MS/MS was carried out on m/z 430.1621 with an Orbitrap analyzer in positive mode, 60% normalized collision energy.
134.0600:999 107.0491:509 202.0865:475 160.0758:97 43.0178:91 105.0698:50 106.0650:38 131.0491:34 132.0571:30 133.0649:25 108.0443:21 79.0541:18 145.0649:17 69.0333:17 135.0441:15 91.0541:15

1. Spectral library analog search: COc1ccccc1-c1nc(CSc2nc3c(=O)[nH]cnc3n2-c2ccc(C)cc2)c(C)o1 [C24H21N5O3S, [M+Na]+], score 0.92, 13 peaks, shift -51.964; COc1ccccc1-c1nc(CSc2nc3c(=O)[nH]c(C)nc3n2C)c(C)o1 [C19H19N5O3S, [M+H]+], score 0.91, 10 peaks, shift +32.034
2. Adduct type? [M+H]+
3. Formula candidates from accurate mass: C14H29ClFN7OS2 (+0.2 ppm), C20H21F2N7S (+0.2 ppm), C22H19N7O3 (-0.3 ppm), C13H25ClFN7O6 (+2.2 ppm), C30H20FNO (+4.5 ppm); 83 CHNOPSFCl formulas within 5 ppm
4. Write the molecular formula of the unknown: C22H19N7O3
5. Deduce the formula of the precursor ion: C22H20N7O3+
6. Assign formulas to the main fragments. 202.0865 C12H12NO2+; 160.0758 C10H10NO+; 107.0491 C7H7O+
7. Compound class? Oxazoles
8. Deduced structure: c1ccnc(-c2noc(-c3nnn(Cc4nc(-c5ccccc5OC)oc4C)c3C)n2)c1
